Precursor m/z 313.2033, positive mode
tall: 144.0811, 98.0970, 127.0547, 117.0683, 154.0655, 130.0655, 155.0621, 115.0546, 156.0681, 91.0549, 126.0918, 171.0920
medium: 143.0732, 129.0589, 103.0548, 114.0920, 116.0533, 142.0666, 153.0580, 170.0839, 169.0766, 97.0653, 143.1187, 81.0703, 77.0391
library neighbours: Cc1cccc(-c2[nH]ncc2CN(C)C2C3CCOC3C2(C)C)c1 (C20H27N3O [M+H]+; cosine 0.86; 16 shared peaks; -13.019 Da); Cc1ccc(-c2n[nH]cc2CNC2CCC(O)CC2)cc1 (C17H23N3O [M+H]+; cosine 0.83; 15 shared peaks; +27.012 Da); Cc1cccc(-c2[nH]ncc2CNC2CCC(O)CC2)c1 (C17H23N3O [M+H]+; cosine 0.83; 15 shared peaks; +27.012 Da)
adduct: [M+H]+
neutral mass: 312.1950
candidate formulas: C18H24N4O (+3.2 ppm), C12H26F2N4O3 (-4.1 ppm), C8H22F2N10O (+4.5 ppm), C13H30FN2O3P (-5.7 ppm); 18 CHNOPSFCl formulas within 10 ppm
formula: C18H24N4O
fragments: 155.0621 C10H7N2+; 154.0655 C11H8N+; 98.0970 C6H12N+
smiles: C(c1c[nH]nc1-c1ccc(C)cc1)N1CC(C(N)=O)CCC1C
instrument: Bruker timsTOF Pro 2
collision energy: 60 eV
ccs: 176.1
